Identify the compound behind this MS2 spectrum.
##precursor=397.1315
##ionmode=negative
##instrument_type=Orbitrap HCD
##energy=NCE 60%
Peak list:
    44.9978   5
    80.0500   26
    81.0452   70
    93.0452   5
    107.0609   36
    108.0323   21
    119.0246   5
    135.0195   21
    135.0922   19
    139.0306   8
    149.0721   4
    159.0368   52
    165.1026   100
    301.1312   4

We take [M+HCOO]-, so the intact neutral weighs 397.1315 - 44.9982 = 352.1333 Da.
Accurate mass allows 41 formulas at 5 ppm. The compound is C16H18F2N4O3 (-4.0 ppm, 9 rings plus double bonds).
Fragment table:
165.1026 C9H13N2O-, loss of C8H6F2N2O4
135.0922 C8H11N2-, loss of C9H8F2N2O5
135.0195 C6H3N2O2-, loss of C11H16F2N2O3
108.0323 C5H4N2O-, loss of C12H15F2N2O4
107.0609 C6H7N2-, loss of C11H12F2N2O5
81.0452 C4H5N2-, loss of C13H14F2N2O5
80.0500 C5H6N-, loss of C12H13F2N3O5
Product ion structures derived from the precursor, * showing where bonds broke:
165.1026 *c1cnn(C2CCOCC2)c1C
135.0195 *Oc1ccc(NC(*)=O)cn1
81.0452 *c1cnn(*)c1C
80.0500 *c1ccc(*)nc1
Everything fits N-[6-(difluoromethoxy)pyridin-3-yl]-5-methyl-1-(oxan-4-yl)-1H-pyrazole-4-carboxamide, C16H18F2N4O3, SMILES C(=O)(Nc1ccc(OC(F)F)nc1)c1cnn(C2CCOCC2)c1C.
Closely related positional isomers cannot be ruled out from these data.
